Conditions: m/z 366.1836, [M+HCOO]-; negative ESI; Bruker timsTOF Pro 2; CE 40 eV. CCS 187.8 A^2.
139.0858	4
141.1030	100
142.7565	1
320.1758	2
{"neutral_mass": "321.1853", "formula": "C17H24FN3O2", "precursor_ion": "C18H25FN3O4-", "fragments": "141.1030 C7H13N2O-; 139.0858 C7H11N2O-", "groups": "amide, urea, benzene ring, piperidine, aryl fluoride", "smiles": "Cc1ccc(C(C)NC(=O)N2CCCC(CC(N)=O)C2)cc1F"}
